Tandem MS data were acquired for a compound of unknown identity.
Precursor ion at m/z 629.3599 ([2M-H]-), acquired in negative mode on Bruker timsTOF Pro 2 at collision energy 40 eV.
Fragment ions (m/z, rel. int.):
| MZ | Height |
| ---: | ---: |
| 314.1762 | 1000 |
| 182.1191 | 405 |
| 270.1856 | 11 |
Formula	C19H25NO3
Groups	carboxylic acid; amide; benzene ring; piperidine
Smiles	Cc1cccc(CC(=O)N2CCC(C(=O)O)C3CCCCC32)c1
